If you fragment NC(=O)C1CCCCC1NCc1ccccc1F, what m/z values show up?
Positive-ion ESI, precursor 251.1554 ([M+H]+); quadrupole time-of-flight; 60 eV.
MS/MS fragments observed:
n|m/z|intensità|assegnazione
1|83.0293|40|
2|89.0388|5|C7H5+
3|109.0452|100|C7H6F+
Collision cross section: 155.0
